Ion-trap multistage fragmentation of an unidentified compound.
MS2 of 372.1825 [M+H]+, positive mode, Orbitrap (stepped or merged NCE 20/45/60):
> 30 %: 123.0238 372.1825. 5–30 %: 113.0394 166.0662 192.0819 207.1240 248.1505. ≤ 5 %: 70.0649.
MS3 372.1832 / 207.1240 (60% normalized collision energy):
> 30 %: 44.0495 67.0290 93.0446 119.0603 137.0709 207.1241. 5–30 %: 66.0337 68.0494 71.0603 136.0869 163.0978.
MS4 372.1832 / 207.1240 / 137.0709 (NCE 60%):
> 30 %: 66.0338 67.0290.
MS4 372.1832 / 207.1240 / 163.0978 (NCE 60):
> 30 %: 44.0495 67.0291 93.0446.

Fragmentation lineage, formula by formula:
C19H23FN5O2+, minus C9H8FNO gives C10H15N4O+, minus C2H4O gives C8H11N4+
{"formula": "C19H22FN5O2", "smiles": "O=C(c1cccc(F)c1)N1CCN(c2cc(N3CCOCC3)ncn2)CC1"}
